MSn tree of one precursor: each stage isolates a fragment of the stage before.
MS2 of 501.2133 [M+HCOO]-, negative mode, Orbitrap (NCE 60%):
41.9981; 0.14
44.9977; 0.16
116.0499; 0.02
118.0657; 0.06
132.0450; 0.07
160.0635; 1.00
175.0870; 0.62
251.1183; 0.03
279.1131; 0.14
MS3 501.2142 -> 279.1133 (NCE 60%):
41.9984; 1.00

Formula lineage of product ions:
C28H29N4O5- -(C11H14N2O3)-> C17H15N2O2-
{"formula": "C27H28N4O3", "smiles": "Cc1ccc(CNC(=O)c2cccc(CNC(=O)Nc3ccc4c(c3)CCC(=O)N4C)c2)cc1"}
